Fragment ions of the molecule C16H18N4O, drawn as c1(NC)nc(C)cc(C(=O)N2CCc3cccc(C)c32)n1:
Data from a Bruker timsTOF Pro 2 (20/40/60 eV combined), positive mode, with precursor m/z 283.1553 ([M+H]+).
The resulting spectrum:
81.046:11, 95.061:26 = C5H7N2+, 117.059:4 = C8H7N+, 122.072:48 = C6H8N3+, 124.087:3 = C6H10N3+, 132.082:9 = C9H10N+, 150.067:2 = C7H8N3O+, 210.094:3, 227.119:3, 255.161:2 = C15H19N4+, 283.156:100 = C16H19N4O+.
